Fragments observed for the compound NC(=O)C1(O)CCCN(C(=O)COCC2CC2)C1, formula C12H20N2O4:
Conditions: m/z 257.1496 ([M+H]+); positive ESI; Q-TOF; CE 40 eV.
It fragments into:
weak [0-5%]: 98.061 [C5H8NO+] 116.071 [C5H10NO2+]. medium [5-30%]: 82.066 [C5H8N+] 84.082 [C5H10N+] 110.061 [C6H8NO+] 112.076 [C6H10NO+] 127.087 [C6H11N2O+] 139.087 [C7H11N2O+] 140.071 [C7H10NO2+] 145.098 [C6H13N2O2+]. strong [30-100%]: 100.076 [C5H10NO+] 158.082 [C7H12NO3+].
